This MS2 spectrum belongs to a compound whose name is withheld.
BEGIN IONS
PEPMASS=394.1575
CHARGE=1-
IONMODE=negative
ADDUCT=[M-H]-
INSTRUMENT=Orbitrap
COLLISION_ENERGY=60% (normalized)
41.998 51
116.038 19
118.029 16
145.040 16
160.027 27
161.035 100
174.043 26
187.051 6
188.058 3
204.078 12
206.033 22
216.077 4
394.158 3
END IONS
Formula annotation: C22H22FN3O3. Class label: Organic oxygen compounds > Organooxygen compounds > Carbonyl compounds. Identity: Ketanserin. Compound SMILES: c12ccccc1[nH]c(=O)n(CCN1CCC(C(=O)c3ccc(F)cc3)CC1)c2=O.
